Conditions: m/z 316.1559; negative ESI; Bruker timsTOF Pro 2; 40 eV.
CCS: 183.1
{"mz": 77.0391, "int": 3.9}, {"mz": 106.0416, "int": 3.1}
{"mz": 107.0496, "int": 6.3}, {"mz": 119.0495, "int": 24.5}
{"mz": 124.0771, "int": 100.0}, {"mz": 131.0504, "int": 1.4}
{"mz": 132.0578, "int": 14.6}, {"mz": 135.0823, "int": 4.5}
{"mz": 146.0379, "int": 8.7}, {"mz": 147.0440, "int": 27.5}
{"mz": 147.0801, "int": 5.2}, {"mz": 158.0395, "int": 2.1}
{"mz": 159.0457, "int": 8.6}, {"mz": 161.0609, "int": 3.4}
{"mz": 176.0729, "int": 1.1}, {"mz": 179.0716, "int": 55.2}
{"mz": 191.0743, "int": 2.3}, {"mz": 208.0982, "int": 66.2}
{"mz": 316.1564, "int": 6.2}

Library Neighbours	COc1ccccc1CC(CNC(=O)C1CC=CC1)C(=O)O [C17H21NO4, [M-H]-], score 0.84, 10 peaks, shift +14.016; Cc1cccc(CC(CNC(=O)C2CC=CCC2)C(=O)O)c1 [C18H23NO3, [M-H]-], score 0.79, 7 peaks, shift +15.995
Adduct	[M-H]-
Formula	C18H23NO4
Fragments	208.0982 C11H14NO3-, 179.0716 C10H11O3-, 124.0771 C7H10NO-
Rdbe	8
Smiles	COc1ccccc1CC(CNC(=O)C1CC=CCC1)C(=O)O
Name	3-[(cyclohex-3-en-1-yl)formamido]-2-[(2-methoxyphenyl)methyl]propanoic acid
